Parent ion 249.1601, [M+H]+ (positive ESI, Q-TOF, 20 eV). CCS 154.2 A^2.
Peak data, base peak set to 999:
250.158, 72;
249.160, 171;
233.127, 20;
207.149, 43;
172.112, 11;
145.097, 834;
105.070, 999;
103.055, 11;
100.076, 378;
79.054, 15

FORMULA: C14H20N2O2
SMILES: CC1CN(C(C)c2ccccc2)CC(C(N)=O)O1
